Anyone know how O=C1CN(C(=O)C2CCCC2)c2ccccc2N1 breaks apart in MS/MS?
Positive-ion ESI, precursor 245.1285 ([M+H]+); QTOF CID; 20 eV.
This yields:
121.0766	100	C7H9N2+
217.1342	63	C13H17N2O+
245.1290	58	C14H17N2O2+
97.0653	19	C6H9O+
199.1240	19	C13H15N2+
149.0716	16	C8H9N2O+
69.0705	6	C5H9+
